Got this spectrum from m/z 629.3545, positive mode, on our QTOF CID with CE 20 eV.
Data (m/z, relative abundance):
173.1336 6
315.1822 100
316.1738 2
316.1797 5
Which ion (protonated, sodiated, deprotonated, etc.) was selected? [2M+H]+
MolecularFormula: C17H22N4O2
SMILES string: C1CCC(C(=O)NCc2n[nH]c(=O)[nH]2)(c2ccccc2C)CC1
